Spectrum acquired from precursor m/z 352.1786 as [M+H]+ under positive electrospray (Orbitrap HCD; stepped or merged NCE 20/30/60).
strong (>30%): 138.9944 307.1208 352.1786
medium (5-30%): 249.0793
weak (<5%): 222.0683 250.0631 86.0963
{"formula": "C18H26ClN3O2", "smiles": "CN(C)CCCNC(=O)C1CCN(C(=O)c2ccccc2Cl)CC1"}
